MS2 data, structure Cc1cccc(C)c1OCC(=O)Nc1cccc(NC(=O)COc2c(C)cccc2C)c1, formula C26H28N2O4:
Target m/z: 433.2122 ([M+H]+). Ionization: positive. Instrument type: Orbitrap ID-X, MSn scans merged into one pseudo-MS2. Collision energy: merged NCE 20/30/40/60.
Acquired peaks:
m/e | 283.144 | 161.071 | 162.079 | 105.070 | 135.080 | 133.076 | 79.054 | 106.065 | 77.038 | 149.071 | 134.084 | 121.076 | 133.052 | 116.049 | 91.054 | 104.049
Int. | 999 | 742 | 659 | 647 | 533 | 339 | 278 | 274 | 250 | 233 | 178 | 157 | 154 | 152 | 145 | 143
